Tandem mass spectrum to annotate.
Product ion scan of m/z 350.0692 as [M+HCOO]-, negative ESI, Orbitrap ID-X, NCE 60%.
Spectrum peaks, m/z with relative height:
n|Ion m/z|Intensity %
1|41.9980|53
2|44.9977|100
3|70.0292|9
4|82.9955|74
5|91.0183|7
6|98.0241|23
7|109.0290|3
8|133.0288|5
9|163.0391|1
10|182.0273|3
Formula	C15H15NO4S
Smiles	CC(O)(CNC(=O)c1cccs1)c1ccc2c(c1)OCO2
